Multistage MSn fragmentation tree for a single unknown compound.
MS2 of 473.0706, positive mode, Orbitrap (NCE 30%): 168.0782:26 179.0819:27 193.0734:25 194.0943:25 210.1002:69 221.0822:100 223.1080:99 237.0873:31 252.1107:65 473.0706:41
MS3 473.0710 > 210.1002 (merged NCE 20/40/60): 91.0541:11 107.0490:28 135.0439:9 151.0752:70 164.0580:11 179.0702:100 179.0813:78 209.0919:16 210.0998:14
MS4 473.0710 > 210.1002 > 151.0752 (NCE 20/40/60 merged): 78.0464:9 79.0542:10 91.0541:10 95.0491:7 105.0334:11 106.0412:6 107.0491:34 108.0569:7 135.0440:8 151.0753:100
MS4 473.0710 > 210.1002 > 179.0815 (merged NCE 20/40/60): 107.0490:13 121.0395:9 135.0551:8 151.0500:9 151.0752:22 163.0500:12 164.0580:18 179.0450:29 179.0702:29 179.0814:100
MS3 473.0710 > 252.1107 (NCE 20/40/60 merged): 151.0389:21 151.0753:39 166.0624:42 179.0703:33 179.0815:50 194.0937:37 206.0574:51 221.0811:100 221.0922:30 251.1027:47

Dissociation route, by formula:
C22H22BrN2O5+ -(C12H8BrO2)-> C10H14N2O3+ -(CH3N2O)-> C9H11O2+
C22H22BrN2O5+ -(C12H8BrO2)-> C10H14N2O3+ -(CH3O)-> C9H11N2O2+
C22H22BrN2O5+ -(C10H6BrO)-> C12H16N2O4+
Give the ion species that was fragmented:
[M+H]+
Formula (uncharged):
C22H21BrN2O5
Give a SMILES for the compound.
COc1cc(OC)c(OC)cc1C=NNC(=O)COc1ccc2ccccc2c1Br
